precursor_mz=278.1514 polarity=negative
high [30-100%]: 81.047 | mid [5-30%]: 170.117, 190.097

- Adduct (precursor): [M-H]-
- Formulas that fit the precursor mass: C14H21N3O3 (+1.4 ppm), C9H22ClN7O (+4.4 ppm), C12H26NO4P (-4.5 ppm); 10 CHNOPSFCl formulas within 10 ppm
- Give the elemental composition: C14H21N3O3
- Major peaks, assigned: 190.097 C10H12N3O-; 170.117 C9H16NO2-; 81.047 C4H5N2-
- Assigned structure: Cc1nc(C(=O)N2CCCC(C(C)(C)C(=O)O)C2)c[nH]1
- Which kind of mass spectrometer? Bruker timsTOF Pro 2
- CE: 60 eV
- CCS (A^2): 164.6
